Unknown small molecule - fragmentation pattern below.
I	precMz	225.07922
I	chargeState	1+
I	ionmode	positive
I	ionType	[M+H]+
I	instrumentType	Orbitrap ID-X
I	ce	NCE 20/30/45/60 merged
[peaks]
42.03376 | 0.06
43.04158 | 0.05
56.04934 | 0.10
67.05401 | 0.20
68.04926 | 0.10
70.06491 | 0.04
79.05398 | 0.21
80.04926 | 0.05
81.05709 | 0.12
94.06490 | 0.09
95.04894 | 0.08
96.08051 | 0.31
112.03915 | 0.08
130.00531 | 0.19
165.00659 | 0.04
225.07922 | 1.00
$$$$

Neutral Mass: 224.0716
Precursor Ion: C11H14ClN2O+
Fragments: 130.00531 C5H5ClNO+; 96.08051 C6H10N+; 81.05709 C5H7N+; 79.05398 C6H7+; 67.05401 C5H7+
Formula: C11H13ClN2O
Rdbe: 6
Groups: secondary amine; pyridine; piperidine; pyrrolidine; aryl chloride
Smiles: Clc1ccc(OCC2CC3CC3N2)cn1
Name: Ropanicant
